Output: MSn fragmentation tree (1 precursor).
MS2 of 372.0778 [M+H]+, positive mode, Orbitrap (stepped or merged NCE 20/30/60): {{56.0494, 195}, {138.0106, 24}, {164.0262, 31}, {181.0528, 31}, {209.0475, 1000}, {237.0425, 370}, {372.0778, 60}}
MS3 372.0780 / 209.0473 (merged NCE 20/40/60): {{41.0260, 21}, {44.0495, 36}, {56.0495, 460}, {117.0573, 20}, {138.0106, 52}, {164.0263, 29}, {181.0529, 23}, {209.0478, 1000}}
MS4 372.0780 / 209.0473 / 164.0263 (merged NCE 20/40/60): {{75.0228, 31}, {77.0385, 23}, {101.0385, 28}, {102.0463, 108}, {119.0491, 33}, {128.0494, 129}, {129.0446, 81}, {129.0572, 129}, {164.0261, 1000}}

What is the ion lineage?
C15H19ClN3O4S+, minus C5H9NO3S gives C10H10ClN2O+, minus CH3NO gives C9H7ClN+
Chemical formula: C15H18ClN3O4S. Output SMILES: O=C(CN1CCN(c2cccc(Cl)c2)C1=O)NC1CCS(=O)(=O)C1.
